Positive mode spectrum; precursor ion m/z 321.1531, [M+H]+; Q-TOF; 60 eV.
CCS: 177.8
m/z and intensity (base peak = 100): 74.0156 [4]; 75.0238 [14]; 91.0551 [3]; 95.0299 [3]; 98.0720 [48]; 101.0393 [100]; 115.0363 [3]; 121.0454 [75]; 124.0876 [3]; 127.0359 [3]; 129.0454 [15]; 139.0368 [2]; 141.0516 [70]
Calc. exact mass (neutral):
320.1449
Loss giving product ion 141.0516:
C8H12N4O
Determine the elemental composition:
C16H18F2N4O
Functional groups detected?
amide, benzene ring, aryl fluoride
Q: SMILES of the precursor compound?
Cc1nc(C)n(C2CN(C(=O)C(C)c3c(F)cccc3F)C2)n1
Proposed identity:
2-(2,6-difluorophenyl)-1-[3-(3,5-dimethyl-1H-1,2,4-triazol-1-yl)azetidin-1-yl]propan-1-one
